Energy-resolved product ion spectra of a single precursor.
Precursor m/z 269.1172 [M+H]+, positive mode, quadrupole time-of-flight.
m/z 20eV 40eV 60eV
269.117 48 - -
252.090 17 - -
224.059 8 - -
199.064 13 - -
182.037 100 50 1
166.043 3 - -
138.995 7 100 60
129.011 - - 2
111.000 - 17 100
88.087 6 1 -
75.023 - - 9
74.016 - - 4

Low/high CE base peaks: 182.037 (C9H9ClNO+) / 111.000 (C6H4Cl+).
fragments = 252.090 C12H15ClN3O+, 182.037 C9H9ClNO+, 138.995 C7H4ClO+, 111.000 C6H4Cl+
formula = C12H17ClN4O
smiles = N(CCN=C(N)NCC)C(=O)c1ccc(Cl)cc1
name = N-(2-{[amino(ethylamino)methylidene]amino}ethyl)-4-chlorobenzamide
